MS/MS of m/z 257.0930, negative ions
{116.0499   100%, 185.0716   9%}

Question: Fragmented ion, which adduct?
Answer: [M-H]-
Question: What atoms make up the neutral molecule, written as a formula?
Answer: C14H14N2O3
Question: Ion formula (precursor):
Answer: C14H13N2O3-
Question: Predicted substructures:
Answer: carboxylic acid, amide, benzene ring, indole
Question: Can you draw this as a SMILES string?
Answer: c1cccc2[nH]c(C(=O)NC3(C(=O)O)CCC3)cc12
Question: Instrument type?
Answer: Bruker timsTOF Pro 2
Question: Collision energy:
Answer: 40 eV
Question: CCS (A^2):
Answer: 160.4
